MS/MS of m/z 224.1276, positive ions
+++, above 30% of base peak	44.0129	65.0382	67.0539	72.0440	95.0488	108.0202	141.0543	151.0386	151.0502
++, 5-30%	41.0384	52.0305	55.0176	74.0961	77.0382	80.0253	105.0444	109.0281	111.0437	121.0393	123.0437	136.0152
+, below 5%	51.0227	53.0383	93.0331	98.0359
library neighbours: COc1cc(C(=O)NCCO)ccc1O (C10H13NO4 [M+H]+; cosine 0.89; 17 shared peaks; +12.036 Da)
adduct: [M+H]+
candidate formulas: C10H19F2NS (-1.4 ppm), C6H18N5O2P (+2.3 ppm), C12H17NO3 (-2.3 ppm); 4 CHNOPSFCl formulas within 5 ppm
formula: C12H17NO3
precursor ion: C12H18NO3+
fragments: 151.0386 C8H7O3+, 111.0437 C6H7O2+, 108.0202 C6H4O2+, 95.0488 C6H7O+, 72.0440 C3H6NO+, 67.0539 C5H7+, 65.0382 C5H5+, 55.0176 C3H3O+
class: Methoxyphenols
smiles: CCN(CC)C(=O)c1ccc(O)c(OC)c1
name: Ethamivan
instrument: Orbitrap ID-X
collision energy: 60% (normalized)
